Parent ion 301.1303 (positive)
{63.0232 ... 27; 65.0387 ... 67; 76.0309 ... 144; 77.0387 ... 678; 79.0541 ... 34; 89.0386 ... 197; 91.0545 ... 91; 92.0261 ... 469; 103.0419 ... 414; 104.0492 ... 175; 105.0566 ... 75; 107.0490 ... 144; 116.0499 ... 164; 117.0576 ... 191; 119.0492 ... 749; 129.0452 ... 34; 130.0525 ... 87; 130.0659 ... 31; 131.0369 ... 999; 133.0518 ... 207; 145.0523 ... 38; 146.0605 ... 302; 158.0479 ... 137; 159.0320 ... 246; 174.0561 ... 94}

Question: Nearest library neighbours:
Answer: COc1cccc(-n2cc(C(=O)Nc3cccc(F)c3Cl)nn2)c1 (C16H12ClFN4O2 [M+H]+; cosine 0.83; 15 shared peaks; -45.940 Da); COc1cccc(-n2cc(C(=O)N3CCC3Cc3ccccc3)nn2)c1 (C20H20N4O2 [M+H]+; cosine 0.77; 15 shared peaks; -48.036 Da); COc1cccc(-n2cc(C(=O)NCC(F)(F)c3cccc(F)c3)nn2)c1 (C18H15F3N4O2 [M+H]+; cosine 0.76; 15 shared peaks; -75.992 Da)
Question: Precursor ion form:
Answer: [M+H]+
Question: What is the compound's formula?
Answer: C15H16N4O3
Question: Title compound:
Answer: 6-[1-(3-methoxyphenyl)-1H-1,2,3-triazole-4-carbonyl]-3-oxa-6-azabicyclo[3.1.1]heptane
Question: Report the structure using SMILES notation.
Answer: COc1cccc(-n2cc(C(=O)N3C4COCC3C4)nn2)c1
Question: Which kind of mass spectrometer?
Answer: Bruker timsTOF Pro 2
Question: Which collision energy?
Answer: 60 eV
Question: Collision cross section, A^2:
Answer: 171.9
